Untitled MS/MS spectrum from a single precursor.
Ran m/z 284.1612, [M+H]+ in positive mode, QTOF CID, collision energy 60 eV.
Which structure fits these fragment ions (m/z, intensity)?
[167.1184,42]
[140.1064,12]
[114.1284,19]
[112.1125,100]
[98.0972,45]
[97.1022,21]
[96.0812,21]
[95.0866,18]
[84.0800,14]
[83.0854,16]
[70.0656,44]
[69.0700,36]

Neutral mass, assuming [M+H]+: 284.1612 - 1.0073 = 283.1539 Da.
Even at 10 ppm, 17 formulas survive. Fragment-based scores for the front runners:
C14H17N7 -2.2 ppm, 100%
C13H21N3O4 +2.5 ppm, 100%
C11H18FN7O -6.2 ppm, 100%
C13H22ClN5 -8.7 ppm, 100%
On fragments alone C13H21N3O4 and C14H17N7 are a draw. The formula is C13H21N3O4 (+2.5 ppm, RDBE 5).
Formulas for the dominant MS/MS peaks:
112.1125 C7H14N+, loss of C6H8N2O4
98.0972 C6H12N+, loss of C7H10N2O4
96.0812 C6H10N+, loss of C7H12N2O4
70.0656 C4H8N+, loss of C9H14N2O4
69.0700 C5H9+, loss of C8H13N3O4
With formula C13H21N3O4, the structure that explains the spectrum is O(C)Cc1nn(CC(=O)N2CC(C)CC(C)C2)c(=O)o1.
